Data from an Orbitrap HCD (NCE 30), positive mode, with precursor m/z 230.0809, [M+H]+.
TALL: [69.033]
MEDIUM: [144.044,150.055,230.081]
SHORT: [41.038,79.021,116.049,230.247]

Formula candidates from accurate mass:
C11H13F2NS (-0.2 ppm), C13H11NO3 (-1.2 ppm), C6H17ClN3O2P (-4.7 ppm); 8 CHNOPSFCl formulas within 5 ppm
Molecular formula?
C13H11NO3
Composition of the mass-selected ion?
C13H12NO3+
Fragment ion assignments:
144.044 C9H6NO+; 116.049 C8H6N+; 41.038 C3H5+
Output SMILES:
O=C(O)c1c(-c2ccccc2)noc1C1CC1
